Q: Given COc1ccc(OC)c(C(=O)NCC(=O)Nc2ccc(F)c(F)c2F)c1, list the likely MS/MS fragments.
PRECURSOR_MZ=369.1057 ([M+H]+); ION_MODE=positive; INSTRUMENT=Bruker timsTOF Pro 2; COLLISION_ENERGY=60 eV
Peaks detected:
+++, above 30% of base peak | 77.0390 [C6H5+]; 107.0503; 122.0371; 165.0541 [C9H9O3+]
++, 5-30% | 79.0186; 92.0252 [C6H4O+]; 94.0417 [C6H6O+]; 107.0096; 107.0136; 107.0168 [C6H2FN+]; 108.0167; 109.0665; 122.0328; 135.0077; 136.0103; 150.0297
CCS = 184.2
